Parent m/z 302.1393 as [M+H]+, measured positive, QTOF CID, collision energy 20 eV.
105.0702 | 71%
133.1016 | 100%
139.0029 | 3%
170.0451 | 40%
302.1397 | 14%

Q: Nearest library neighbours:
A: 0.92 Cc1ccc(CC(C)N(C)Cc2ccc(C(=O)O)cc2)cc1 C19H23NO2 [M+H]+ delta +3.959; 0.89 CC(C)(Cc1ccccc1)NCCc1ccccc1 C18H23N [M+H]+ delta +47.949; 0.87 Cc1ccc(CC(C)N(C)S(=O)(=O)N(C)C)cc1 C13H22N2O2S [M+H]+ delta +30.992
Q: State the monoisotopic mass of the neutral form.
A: 301.1314
Q: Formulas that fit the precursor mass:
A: C10H19N7O2S (-0.2 ppm), C17H19NO4 (+2.0 ppm), C9H23N3O6S (+4.2 ppm); 32 CHNOPSFCl formulas within 10 ppm
Q: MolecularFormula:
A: C17H19NO4
Q: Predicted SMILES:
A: Cc1ccc(CC(C)N(C)C(=O)c2ccc(C(=O)O)o2)cc1
